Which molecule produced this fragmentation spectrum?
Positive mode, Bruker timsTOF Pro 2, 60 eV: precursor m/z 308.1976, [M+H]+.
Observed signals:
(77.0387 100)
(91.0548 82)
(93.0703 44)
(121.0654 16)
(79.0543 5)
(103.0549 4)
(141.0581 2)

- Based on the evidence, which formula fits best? C16H25N3O3
- Best-matching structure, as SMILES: O=C(N)CN(C)CC1CN(Cc2ccc(CO)cc2)CCO1
- Identified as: 2-{[(4-{[4-(hydroxymethyl)phenyl]methyl}morpholin-2-yl)methyl](methyl)amino}acetamide
